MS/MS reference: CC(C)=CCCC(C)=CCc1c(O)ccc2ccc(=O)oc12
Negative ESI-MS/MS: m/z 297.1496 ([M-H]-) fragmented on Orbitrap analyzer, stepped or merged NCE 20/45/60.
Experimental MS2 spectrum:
145.030|6 [C9H5O2-] 173.024|3 [C10H5O3-] 174.032|20 [C10H6O3-] 213.055|5 [C13H9O3-] 227.071|2 [C14H11O3-] 297.148|100 [C19H21O3-]
